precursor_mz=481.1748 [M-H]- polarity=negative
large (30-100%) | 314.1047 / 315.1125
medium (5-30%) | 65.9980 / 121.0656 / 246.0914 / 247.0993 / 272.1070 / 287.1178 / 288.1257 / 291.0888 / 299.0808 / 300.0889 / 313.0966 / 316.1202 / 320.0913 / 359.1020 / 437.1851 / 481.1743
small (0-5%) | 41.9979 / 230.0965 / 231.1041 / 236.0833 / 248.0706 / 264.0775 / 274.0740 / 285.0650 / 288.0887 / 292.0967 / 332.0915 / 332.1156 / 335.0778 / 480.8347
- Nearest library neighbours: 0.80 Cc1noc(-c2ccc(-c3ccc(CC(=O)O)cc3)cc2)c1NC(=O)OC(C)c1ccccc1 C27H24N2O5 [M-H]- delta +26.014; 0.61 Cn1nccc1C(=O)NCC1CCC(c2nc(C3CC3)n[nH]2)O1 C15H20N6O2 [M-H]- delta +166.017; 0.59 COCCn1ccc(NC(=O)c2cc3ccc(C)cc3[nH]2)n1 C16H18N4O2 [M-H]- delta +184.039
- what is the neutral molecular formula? C29H26N2O5
- Major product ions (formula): 315.1125 C20H15N2O2-, 313.0966 C20H13N2O2-, 246.0914 C17H12NO-
- Substructures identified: carboxylic acid, carbamate, benzene ring
- Propose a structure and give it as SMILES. Cc1noc(-c2ccc(-c3ccc(C4(C(=O)O)CC4)cc3)cc2)c1NC(=O)OC(C)c1ccccc1
- Instrument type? Orbitrap ID-X
- Energy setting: stepped or merged NCE 20/30/60
